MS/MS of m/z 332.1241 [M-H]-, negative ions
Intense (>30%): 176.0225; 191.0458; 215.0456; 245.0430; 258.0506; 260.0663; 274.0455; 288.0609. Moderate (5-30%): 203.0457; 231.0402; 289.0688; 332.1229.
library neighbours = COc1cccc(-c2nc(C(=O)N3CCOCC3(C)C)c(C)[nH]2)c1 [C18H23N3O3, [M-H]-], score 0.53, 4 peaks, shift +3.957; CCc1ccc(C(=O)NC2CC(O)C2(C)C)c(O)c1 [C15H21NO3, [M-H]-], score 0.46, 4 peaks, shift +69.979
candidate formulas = C16H19N3O5 (-3.3 ppm), C14H18F3N3O3 (+4.1 ppm), C15H25FNO2PS (-4.2 ppm); 25 CHNOPSFCl formulas within 5 ppm
formula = C16H19N3O5
class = Pyrimidines and pyrimidine derivatives
smiles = COC1=Cc2c(nc3n(c2=O)C(C)C(=O)NC3(O)C(C)C)OC=C1
instrument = Orbitrap ID-X, MSn scans merged into one pseudo-MS2
collision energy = NCE 15/20/30/40/60 merged
